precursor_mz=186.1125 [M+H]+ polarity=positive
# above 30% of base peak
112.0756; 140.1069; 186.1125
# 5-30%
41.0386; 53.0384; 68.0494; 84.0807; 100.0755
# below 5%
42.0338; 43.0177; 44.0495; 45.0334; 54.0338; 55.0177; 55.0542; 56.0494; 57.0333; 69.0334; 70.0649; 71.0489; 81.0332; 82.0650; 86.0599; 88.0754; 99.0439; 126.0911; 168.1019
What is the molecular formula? C9H15NO3. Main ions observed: 140.1069 C8H14NO+; 112.0756 C6H10NO+; 100.0755 C5H10NO+; 88.0754 C4H10NO+; 84.0807 C5H10N+; 68.0494 C4H6N+; 53.0384 C4H5+; 41.0386 C3H5+. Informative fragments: 100.0755 = methylene-morpholinium. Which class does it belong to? Organic acids and derivatives / Carboxylic acids and derivatives. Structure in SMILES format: C1COCCN1C1(C(=O)O)CCC1. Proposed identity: 1-(morpholin-4-yl)cyclobutane-1-carboxylic acid. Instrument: Orbitrap ID-X, MSn scans merged into one pseudo-MS2. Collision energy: NCE 20/30/40/45/60 merged.
